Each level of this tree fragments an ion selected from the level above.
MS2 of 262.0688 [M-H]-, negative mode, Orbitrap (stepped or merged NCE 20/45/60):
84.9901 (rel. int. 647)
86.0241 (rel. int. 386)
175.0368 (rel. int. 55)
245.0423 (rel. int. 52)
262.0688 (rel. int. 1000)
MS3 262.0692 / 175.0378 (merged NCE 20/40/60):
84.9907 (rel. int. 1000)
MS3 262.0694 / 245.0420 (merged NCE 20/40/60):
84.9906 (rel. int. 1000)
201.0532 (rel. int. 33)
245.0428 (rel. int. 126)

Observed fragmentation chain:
C11H11F3NO3-, minus C3H5NO2 gives C8H6F3O-
C11H11F3NO3-, minus H3N gives C11H8F3O3-
{"formula": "C11H12F3NO3", "smiles": "CC(N)(Cc1ccc(OC(F)(F)F)cc1)C(=O)O"}
